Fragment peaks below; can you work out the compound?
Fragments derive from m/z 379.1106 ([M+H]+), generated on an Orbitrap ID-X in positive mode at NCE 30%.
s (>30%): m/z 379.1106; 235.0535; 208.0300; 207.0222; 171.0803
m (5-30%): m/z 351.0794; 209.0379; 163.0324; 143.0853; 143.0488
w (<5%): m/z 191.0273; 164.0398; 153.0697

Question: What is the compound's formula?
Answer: C21H18N2O3S
Question: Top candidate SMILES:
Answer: c1cccc2cccc(OCCSc3nc4ccccc4n3CC(=O)O)c12
